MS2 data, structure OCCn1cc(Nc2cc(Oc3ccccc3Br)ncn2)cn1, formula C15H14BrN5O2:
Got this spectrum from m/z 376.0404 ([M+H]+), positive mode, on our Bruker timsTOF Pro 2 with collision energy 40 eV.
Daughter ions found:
376.041   100% C15H15BrN5O2+
344.014   9% C14H11BrN5O+
332.013   20% C13H11BrN5O+
296.115   35% C15H14N5O2+
277.992   15%
269.104   12%
266.105   16% C14H12N5O+
265.992   8% C10H9BrN3O+
239.093   10%
214.062   8%
198.988   13%
187.076   8%
178.062   33%
177.078   16%
160.064   8% C7H6N5+
150.067   61%
145.053   9% C7H5N4+
106.041   12% C5H4N3+
